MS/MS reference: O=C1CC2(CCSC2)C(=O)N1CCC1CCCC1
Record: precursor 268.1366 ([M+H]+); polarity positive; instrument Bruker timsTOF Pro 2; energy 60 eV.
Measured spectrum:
strong (>30%): 85.0107 [C4H5S+] 99.0264 [C5H7S+]
medium (5-30%): 84.0435 [C4H6NO+] 96.0444 [C5H6NO+] 98.0606 [C5H8NO+] 101.0422 [C5H9S+] 102.0376 [C4H8NS+] 108.0443 [C6H6NO+] 109.0102 [C6H5S+] 110.0060 [C5H4NS+] 110.0603 [C6H8NO+] 111.0273 [C6H7S+] 127.0226 [C6H7OS+]
weak (<5%): 73.0120 [C3H5S+] 95.0498 [C6H7O+] 98.0061 [C4H4NS+] 112.1127 [C7H14N+]
Collision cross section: 164.3
